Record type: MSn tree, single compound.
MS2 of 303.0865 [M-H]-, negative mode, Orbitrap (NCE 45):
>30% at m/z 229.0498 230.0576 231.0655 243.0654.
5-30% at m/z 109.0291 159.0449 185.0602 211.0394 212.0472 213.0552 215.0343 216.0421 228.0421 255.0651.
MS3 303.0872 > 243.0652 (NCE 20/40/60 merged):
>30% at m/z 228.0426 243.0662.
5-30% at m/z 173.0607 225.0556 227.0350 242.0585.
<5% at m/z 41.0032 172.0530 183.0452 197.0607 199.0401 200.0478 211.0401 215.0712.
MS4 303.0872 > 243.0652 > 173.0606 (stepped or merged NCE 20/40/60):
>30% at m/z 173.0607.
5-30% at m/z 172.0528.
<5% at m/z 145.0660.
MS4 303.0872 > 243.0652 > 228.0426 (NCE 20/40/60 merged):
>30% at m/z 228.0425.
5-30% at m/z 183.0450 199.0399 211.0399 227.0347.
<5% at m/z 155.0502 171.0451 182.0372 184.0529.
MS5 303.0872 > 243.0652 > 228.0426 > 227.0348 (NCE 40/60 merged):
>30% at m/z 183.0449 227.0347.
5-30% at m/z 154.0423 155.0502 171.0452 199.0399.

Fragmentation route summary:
C16H15O6- -(C2H4O2)-> C14H11O4- -(C3H2O2)-> C11H9O2-
C16H15O6- -(C2H4O2)-> C14H11O4- -(CH3)-> C13H8O4- -(H)-> C13H7O4-
Question: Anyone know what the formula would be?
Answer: C16H16O6
Question: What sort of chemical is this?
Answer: Ethers
Question: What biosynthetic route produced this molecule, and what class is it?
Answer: Shikimates and Phenylpropanoids; Isoflavonoids
Question: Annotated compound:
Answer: (R)-7-(Hydroxymethyl)-7,8-dihydro-6H-dibenzo[b,d]oxocine-3,7,10,11-tetraol
Question: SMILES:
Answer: c1(O)cc2c(cc1O)CC(O)(CO)COc1cc(O)ccc1-2
